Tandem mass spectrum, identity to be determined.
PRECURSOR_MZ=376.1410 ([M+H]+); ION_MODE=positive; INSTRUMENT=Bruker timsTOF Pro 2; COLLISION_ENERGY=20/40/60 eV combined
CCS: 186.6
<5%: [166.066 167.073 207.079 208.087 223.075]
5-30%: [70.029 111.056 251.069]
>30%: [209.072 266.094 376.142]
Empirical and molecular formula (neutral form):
C20H17N5O3
Structure, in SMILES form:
COc1cc(C(=O)Nc2nc3ccccc3n2-c2ccccc2OC)ncn1
